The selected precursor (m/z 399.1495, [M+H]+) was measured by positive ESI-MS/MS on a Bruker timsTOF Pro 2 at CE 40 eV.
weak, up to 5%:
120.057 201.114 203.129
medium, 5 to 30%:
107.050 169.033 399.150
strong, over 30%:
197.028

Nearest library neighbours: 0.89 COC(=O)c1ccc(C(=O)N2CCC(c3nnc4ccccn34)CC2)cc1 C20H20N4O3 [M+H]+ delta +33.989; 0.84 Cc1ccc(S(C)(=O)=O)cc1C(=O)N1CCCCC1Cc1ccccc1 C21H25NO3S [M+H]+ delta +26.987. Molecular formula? C20H22N4O3S. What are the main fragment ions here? 197.028 C9H9O3S+; 169.033 C8H9O2S+. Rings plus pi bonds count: 12. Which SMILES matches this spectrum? Cc1ccc(S(C)(=O)=O)cc1C(=O)N1CCC(c2nnc3ccccn23)CC1.
